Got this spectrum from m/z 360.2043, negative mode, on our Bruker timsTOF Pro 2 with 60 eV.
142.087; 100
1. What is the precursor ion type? [M-H]-
2. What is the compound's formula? C18H27N5O3
3. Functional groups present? carboxylic acid, urea, piperidine, pyrrolidine, pyrimidine
4. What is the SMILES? Cc1cc(CNC(=O)N2CCCC(C)(C(=O)O)C2)nc(N2CCCC2)n1
